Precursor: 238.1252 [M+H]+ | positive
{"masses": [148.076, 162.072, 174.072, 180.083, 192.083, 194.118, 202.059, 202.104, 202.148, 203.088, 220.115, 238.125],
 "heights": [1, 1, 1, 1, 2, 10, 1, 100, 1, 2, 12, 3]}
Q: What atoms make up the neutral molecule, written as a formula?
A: C11H16BNO4
Q: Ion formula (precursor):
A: C11H17BNO4+
Q: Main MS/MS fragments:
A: 220.115 C11H15BNO3+; 202.104 C11H13BNO2+; 194.118 C11H16NO2+
Q: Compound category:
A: Phenol ethers
Q: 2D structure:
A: NCC1OB(O)c2c(OCCCO)cccc21
Q: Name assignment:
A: Epetraborole
Q: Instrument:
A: Orbitrap ID-X
Q: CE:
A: 15% (normalized)
